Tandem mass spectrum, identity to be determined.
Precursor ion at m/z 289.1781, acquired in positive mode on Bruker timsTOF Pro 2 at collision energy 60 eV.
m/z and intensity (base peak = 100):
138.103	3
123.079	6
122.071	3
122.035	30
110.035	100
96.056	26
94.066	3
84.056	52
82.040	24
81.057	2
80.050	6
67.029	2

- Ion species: [M+H]+
- What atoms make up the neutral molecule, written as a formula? C14H20N6O
- Best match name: 1-[3-(2-methylcyclopropyl)-1H-pyrazol-5-yl]-3-[1-(propan-2-yl)-1H-pyrazol-3-yl]urea
- Putative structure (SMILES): c1cn(C(C)C)nc1NC(=O)Nc1cc(C2CC2C)n[nH]1
